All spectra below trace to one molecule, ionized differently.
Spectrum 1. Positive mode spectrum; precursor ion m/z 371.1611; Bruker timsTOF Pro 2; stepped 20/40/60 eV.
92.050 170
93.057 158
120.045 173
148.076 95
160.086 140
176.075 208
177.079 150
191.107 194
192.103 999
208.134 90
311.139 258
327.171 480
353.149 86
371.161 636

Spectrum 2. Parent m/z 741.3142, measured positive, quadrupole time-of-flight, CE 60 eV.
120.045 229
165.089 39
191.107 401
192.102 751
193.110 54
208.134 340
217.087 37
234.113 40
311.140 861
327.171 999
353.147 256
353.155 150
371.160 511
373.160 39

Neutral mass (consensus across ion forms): 370.1538 from 371.1611 as [M+H]+; 370.1535 from 741.3142 as [2M+H]+
FORMULA: C20H22N2O5
FRAGMENTS: from the [M+H]+ precursor, 327.171 C19H23N2O3+, 311.139 C18H19N2O3+, 192.103 C11H14NO2+, 191.107 C12H15O2+, 120.045 C7H6NO+
SMILES: COc1cc2c(cc1OC)C(CC(=O)O)N(C(=O)Cc1cccnc1)CC2
